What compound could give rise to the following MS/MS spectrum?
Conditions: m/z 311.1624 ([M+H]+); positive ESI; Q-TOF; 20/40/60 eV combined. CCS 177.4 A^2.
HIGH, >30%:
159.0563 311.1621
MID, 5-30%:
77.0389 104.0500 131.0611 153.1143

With [M+H]+ as the ion type, we get M = 311.1624 - 1.0073 = 310.1551.
Formula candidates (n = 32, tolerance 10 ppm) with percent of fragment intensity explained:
C13H19FN6O2 -0.7 ppm, 100%
C13H27O6P +1.9 ppm, 74%
C14H23N4O2P -2.4 ppm, 100%
C16H18N6O +2.9 ppm, 100%
C13H22N6OS -7.9 ppm, 100%
Tied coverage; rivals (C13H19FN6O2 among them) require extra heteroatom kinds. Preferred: C16H18N6O, +2.9 ppm, RDBE 11.
Interpreting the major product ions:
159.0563 C9H7N2O+, loss of C7H12N4
153.1143 C7H13N4+, loss of C9H6N2O
131.0611 C8H7N2+, loss of C8H12N4O
77.0389 C6H5+, loss of C10H14N6O; phenyl
Annotation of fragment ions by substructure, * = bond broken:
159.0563 *C(=O)c1cc(C)cc2c[nH]nc12
153.1143 *N1CCn2c(CC)nnc2C1
131.0611 *c1cc(C)cc2c[nH]nc12
All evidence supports C16H18N6O with the connectivity N1(C(=O)c2cc(C)cc3c[nH]nc23)CCn2c(CC)nnc2C1.
